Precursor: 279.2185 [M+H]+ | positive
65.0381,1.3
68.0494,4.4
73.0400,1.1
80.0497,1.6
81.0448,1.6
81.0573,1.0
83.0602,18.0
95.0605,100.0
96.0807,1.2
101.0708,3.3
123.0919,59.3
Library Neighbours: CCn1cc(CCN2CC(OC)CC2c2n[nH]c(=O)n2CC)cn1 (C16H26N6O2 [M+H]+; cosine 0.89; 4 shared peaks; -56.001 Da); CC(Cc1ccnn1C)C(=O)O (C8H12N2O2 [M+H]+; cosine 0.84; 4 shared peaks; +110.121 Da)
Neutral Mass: 278.2107
Candidate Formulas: C15H26N4O (+2.0 ppm), C13H31N2O2P (-3.9 ppm), C14H31ClN2O (-4.6 ppm), C14H30O5 (+6.8 ppm); 6 CHNOPSFCl formulas within 10 ppm
Formula: C15H26N4O
Precursor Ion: C15H27N4O+
Fragments: 123.0919 C7H11N2+; 101.0708 C4H9N2O+; 95.0605 C5H7N2+; 83.0602 C4H7N2+; 68.0494 C4H6N+
Groups: urea; pyrazole
Smiles: CCC1(CNC(=O)NCCCn2cc(C)cn2)CCC1
Instrument: Bruker timsTOF Pro 2
Collision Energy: 60 eV
Ccs: 173.8
